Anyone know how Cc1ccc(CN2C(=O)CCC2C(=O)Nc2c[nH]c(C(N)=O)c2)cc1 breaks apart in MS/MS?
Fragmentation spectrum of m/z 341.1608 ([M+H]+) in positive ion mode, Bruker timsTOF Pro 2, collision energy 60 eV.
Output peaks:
77.038:8 C6H5+
79.057:42
79.061:12
103.054:28 C8H7+
105.071:100 C8H9+
109.039:9 C5H5N2O+
129.047:5 C8H5N2+
131.061:7 C8H7N2+
133.065:11 C9H9O+
CCS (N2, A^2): 184.4
